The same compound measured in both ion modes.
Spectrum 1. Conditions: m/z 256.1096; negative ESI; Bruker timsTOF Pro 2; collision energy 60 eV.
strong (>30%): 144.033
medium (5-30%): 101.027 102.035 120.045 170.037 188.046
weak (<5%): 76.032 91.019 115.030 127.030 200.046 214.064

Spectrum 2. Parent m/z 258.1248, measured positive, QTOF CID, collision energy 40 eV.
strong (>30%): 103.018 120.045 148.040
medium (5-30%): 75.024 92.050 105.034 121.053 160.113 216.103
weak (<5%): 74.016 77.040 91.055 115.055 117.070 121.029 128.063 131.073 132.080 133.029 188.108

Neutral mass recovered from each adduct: 257.1169 from 256.1096 as [M-H]-; 257.1175 from 258.1248 as [M+H]+.
formula	C14H15N3O2
fragments	from the [M+H]+ precursor, 121.053 C7H7NO+; 120.045 C7H6NO+; 105.034 C7H5O+; 103.018 C7H3O+; 75.024 C6H3+
smiles	O=C(NC1CCCC1)c1ccc(-c2ncno2)cc1
